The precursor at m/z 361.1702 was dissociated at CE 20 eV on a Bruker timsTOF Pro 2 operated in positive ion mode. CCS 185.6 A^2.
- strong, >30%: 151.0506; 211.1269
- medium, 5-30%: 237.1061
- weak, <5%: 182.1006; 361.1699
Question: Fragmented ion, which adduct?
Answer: [M+H]+
Question: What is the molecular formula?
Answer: C18H24N4O2S
Question: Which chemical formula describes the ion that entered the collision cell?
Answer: C18H25N4O2S+
Question: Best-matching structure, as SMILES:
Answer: c1cc(NC(=O)N2CCCC(c3nc(C(C)C)cs3)C2)cnc1OC
